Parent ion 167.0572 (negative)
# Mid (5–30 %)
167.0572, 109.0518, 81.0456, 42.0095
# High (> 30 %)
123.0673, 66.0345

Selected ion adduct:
[M-H]-
Candidate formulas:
C6H8N4O2 (-1.5 ppm)
Elemental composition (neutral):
C6H8N4O2
Fragment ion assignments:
123.0673 C5H7N4-, 109.0518 C4H5N4-
Determine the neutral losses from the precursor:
CO2 (carbon dioxide) to 123.0673
SMILES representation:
O=C(O)Cn1nnnc1C1CC1
Which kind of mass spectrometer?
Orbitrap ID-X, MSn scans merged into one pseudo-MS2
Which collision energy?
stepped or merged NCE 15/20/40/60
